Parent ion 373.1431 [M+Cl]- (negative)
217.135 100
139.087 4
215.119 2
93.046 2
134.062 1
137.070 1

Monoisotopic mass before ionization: 338.1743
Identify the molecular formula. C19H22N4O2
Major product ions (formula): 217.135 C13H17N2O-; 139.087 C7H11N2O-
Identify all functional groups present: amide; urea; benzene ring; pyridine; piperidine
Proposed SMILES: O=C(NCC1CCCCN1C(=O)Nc1cccnc1)c1ccccc1
Which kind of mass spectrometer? Bruker timsTOF Pro 2
Collision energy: 40 eV
CCS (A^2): 272.8
